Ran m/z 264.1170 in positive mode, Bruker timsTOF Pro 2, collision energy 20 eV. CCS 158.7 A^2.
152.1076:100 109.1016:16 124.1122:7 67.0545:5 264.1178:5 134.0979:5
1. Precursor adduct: [M+H-CH3OH]+
2. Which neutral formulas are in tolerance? C14H18F5N (0.0 ppm), C14H21N3O2S (+1.7 ppm), C11H25N3O2S2 (-9.8 ppm); 24 CHNOPSFCl formulas within 10 ppm
3. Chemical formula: C14H21N3O2S
4. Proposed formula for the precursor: C13H18N3OS+
5. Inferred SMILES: C1CCC1C1CCCN1C(=O)Nc1nc(COC)cs1
